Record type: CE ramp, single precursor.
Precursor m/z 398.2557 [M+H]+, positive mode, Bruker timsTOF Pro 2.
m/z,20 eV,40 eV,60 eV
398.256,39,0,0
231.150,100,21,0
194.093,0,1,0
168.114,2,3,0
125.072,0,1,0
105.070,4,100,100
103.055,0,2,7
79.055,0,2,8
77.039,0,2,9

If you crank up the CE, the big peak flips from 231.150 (C14H19N2O+) to 105.070 (C8H9+).
1. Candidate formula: C22H31N5O2
2. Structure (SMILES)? Cc1noc(C2CCN(C(=O)NC3CCN(Cc4ccccc4C)CC3)CC2)n1
